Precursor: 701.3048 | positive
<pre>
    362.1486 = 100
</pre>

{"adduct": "[2M+Na]+", "formula": "C19H21N3O3", "fragments": "362.1486 C19H21N3NaO3+", "instrument": "Bruker timsTOF Pro 2", "collision_energy": "40 eV", "ccs": "259.9"}
